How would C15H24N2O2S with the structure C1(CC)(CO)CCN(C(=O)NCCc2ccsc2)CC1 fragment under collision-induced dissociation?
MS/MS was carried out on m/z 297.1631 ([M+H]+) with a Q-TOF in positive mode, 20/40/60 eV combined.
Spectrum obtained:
297.163=36 (C15H25N2O2S+);170.118=100 (C9H16NO2+);144.139=63 (C8H18NO+);128.053=3 (C6H10NS+);126.128=29 (C8H16N+);114.056=6;111.027=16 (C6H7S+);110.097=3 (C7H12N+);109.102=7 (C8H13+);98.099=3;97.102=5 (C7H13+);84.081=14 (C5H10N+);81.070=3 (C6H9+);77.039=3;70.065=3 (C4H8N+);67.055=4 (C5H7+)
